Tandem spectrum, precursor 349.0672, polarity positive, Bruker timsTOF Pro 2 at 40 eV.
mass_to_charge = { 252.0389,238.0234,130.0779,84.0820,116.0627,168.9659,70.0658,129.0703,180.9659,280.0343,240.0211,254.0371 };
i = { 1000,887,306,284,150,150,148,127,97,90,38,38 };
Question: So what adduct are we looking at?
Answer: [M+H]+
Question: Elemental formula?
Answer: C15H17BrN4O
Question: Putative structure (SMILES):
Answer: O=C(Cn1ccnn1)N1CCC(c2cccc(Br)c2)CC1
